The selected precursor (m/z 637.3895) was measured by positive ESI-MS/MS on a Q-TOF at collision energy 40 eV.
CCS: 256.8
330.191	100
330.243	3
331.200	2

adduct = [2M+Na]+
neutral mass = 307.2008
formula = C15H25N5O2
